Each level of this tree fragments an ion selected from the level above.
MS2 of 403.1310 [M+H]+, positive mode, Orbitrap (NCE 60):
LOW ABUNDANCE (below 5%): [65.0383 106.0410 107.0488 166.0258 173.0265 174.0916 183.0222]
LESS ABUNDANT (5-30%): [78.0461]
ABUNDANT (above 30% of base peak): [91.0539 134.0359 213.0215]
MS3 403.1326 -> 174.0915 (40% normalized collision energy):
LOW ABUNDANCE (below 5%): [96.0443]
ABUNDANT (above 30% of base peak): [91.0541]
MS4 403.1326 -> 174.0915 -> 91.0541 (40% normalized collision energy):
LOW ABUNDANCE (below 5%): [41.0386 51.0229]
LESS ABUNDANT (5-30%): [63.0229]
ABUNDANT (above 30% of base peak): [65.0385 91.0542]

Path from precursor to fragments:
C20H23N2O5S+ -(C9H11NO4S)-> C11H12NO+ -(C4H5NO)-> C7H7+
Q: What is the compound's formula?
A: C20H22N2O5S
Q: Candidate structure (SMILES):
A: COc1ccc(S(C)(=O)=O)cc1C(=O)NC1CCN(Cc2ccccc2)C1=O
